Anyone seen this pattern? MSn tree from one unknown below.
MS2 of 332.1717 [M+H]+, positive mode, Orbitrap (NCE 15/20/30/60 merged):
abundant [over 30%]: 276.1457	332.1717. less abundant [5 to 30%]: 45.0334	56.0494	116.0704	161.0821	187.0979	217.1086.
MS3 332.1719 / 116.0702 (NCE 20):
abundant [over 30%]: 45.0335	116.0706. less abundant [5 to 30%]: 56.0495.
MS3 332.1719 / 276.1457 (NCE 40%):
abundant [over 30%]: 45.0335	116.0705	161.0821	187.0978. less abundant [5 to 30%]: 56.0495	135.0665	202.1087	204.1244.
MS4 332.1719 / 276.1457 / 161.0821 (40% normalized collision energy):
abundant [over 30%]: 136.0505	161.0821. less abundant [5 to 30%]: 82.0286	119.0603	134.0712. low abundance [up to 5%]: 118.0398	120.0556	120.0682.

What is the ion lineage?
C16H22N5O3+, minus C11H12N4O gives C5H10NO2+
C16H22N5O3+, minus C3H4O gives C13H18N5O2+, minus C5H9NO2 gives C8H9N4+
{"formula": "C16H21N5O3", "smiles": "CCc1nc(-c2ccc(N3CCN(C(=O)COC)CC3)nc2)no1"}
